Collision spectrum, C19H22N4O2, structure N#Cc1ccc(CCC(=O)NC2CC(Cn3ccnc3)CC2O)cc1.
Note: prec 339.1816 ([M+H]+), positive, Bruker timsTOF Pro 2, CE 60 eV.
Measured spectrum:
masses = [69.0457, 77.0393, 79.0549, 80.0504, 81.0578, 89.0394, 96.0818, 97.0657, 103.0550, 104.0502, 116.0504, 130.0664];
heights = [11, 37, 32, 15, 24, 5, 61, 8, 67, 6, 43, 100];
label = ["C3H5N2+", "C6H5+", "C6H7+", "C5H6N+", "C5H7N+", "C7H5+", "C6H10N+", "C6H9O+", "C8H7+", "C7H6N+", "C8H6N+", "C9H8N+"]
